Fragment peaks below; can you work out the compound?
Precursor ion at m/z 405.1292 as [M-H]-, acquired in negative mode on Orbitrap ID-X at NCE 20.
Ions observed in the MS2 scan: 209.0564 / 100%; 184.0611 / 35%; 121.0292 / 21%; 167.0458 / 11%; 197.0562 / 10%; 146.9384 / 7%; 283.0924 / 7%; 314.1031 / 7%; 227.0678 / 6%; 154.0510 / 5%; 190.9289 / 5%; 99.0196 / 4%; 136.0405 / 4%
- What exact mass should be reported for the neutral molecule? 406.1376
- Identify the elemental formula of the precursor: C19H21N2O8-
- Fragment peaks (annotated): 209.0564 C9H9N2O4-; 197.0562 C8H9N2O4-; 184.0611 C8H10NO4-; 167.0458 C7H7N2O3-; 121.0292 C7H5O2-
- Assignment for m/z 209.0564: C9H9N2O4-
- m/z 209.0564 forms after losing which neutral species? C10H12O4
- What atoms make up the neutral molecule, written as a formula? C19H22N2O8
- Note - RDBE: 10
- How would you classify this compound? Benzenoids > Benzene and substituted derivatives > Benzoic acids and derivatives
- Functional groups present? ester; lactam; alcohol; benzene ring; piperazine
- Give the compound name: Bicyclomycin benzoate
- Report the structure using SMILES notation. CC(O)(COC(=O)c1ccccc1)C(O)C12NC(=O)C(O)(NC1=O)C(=C)CCO2
